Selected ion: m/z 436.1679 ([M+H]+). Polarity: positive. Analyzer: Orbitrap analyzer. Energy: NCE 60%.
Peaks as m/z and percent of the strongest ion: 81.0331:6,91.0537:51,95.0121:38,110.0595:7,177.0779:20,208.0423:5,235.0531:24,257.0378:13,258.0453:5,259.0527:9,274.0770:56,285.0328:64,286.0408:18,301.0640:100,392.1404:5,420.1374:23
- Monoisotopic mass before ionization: 435.1617
- Give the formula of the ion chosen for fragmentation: C24H26N3O3S+
- Annotate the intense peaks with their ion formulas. 420.1374 C23H22N3O3S+; 301.0640 C15H13N2O3S+; 285.0328 C14H9N2O3S+; 274.0770 C14H14N2O2S+; 259.0527 C13H11N2O2S+; 257.0378 C13H9N2O2S+; 91.0537 C7H7+; 81.0331 C5H5O+
- Annotation, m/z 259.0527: C13H11N2O2S+
- Which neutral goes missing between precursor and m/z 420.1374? CH4
- What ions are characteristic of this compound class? 91.0537 = benzyl/tropylium
- Formula: C24H25N3O3S
- Equivalents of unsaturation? 14
- Detected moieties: amide; methoxy; benzene ring; imidazole; thiazole
- Suggested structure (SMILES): CCN(Cc1ccccc1)C(=O)Cc1csc2nc(-c3ccc(OC)c(OC)c3)cn12
